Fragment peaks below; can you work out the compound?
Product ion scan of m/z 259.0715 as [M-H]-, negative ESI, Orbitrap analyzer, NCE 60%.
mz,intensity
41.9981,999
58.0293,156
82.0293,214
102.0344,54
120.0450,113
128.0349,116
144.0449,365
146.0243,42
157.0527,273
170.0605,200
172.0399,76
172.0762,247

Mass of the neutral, [M-H]- basis: 259.0715 + 1.0073 = 260.0788 Da
There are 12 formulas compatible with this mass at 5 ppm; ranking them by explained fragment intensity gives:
C13H12N2O4 -3.6 ppm, 100%
C7H13N6O3P +0.4 ppm, 91%
C11H14F2N2OS -2.7 ppm, 89%
Fragment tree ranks C13H12N2O4 first (-3.6 ppm, RDBE 9).
Interpreting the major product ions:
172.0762 C11H10NO-, loss of C2HNO3
170.0605 C11H8NO-, loss of C2H3NO3
157.0527 C10H7NO-, loss of C3H4NO3
144.0449 C9H6NO-, loss of C4H5NO3
128.0349 C5H6NO3-, loss of C8H5NO
120.0450 C7H6NO-, loss of C6H5NO3
82.0293 C4H4NO-, loss of C9H7NO3
58.0293 C2H4NO-, loss of C11H7NO3
41.9981 CNO-, loss of C12H11NO3; cyanate
Suggested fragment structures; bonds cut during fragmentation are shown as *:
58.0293 *CC(=O)N*
Compound: O=C1CCC(N2C(=O)c3ccccc3C2O)C(=O)N1; Formula: C13H12N2O4
Stereochemistry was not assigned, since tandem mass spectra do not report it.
